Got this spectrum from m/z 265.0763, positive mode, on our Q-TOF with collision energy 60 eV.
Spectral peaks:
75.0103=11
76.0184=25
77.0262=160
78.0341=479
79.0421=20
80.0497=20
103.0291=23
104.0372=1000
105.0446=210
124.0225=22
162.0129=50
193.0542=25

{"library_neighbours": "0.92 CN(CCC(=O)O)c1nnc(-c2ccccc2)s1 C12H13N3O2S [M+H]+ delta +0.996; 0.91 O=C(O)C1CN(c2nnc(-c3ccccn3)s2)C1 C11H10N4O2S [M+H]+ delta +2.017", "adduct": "[M+H]+", "neutral_mass": "264.0681", "candidate_formulas": "C12H18Cl2O2 (+2.4 ppm), C11H12N4O2S (+3.5 ppm), C13H10F2N2O2 (-7.6 ppm); 30 CHNOPSFCl formulas within 10 ppm", "formula": "C11H12N4O2S", "precursor_ion": "C11H13N4O2S+", "rdbe": "8", "name": "3-{methyl[5-(pyridin-2-yl)-1,3,4-thiadiazol-2-yl]amino}propanoic acid", "smiles": "CN(CCC(=O)O)c1nnc(-c2ccccn2)s1"}
